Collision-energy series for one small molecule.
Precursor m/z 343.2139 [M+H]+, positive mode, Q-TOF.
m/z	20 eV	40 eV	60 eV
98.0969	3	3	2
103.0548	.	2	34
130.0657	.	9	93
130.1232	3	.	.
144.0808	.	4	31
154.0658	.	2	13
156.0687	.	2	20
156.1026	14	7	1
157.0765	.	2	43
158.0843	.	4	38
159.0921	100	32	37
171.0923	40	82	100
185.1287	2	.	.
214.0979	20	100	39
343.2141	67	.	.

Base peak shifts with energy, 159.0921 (C10H11N2+) first, then 171.0923 (C11H11N2+) at the top of the ramp.
Formula	C19H26N4O2
Smiles	C1CC(C)C(OC)CN1C(=O)NCc1cn(-c2ccccc2)nc1C
